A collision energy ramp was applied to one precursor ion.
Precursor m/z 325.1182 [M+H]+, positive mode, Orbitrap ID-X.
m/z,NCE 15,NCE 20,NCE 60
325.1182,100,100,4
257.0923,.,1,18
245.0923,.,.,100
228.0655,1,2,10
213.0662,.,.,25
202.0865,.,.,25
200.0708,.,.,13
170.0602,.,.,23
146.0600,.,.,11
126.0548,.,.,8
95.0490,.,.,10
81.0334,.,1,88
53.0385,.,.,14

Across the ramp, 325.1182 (C18H17N2O4+) is the base peak at the low end and 245.0923 (C13H13N2O3+) at the high end.
Question: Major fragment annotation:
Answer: 257.0923 C14H13N2O3+, 245.0923 C13H13N2O3+, 228.0655 C13H10NO3+, 213.0662 C12H9N2O2+, 202.0865 C12H12NO2+, 200.0708 C12H10NO2+, 170.0602 C11H8NO+, 81.0334 C5H5O+
Question: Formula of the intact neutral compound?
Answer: C18H16N2O4
Question: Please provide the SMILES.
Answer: COc1cc(=O)n(-c2ccccc2)cc1C(=O)NCc1ccco1
